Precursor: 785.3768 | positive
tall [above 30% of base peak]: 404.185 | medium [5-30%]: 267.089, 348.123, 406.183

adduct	[2M+Na]+
formula	C16H27N7O2S
instrument	Bruker timsTOF Pro 2
collision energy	stepped 20/40/60 eV
ccs	280.7
